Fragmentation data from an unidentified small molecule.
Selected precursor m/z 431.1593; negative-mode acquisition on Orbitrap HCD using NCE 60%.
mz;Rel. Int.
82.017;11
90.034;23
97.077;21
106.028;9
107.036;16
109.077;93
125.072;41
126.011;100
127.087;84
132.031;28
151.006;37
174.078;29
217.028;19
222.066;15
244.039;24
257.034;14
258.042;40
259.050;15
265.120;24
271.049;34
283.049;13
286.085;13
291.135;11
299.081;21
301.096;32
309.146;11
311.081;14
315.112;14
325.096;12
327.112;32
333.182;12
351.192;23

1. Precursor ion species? [M-H]-
2. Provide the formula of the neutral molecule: C20H25ClN6O3
3. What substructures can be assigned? carboxylic acid; alcohol; aniline nitrogen; benzene ring; imidazole; pyrimidine; aryl chloride
4. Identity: Purvalanol B
5. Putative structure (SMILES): CC(C)C(CO)Nc1nc(Nc2ccc(C(=O)O)c(Cl)c2)c2ncn(C(C)C)c2n1
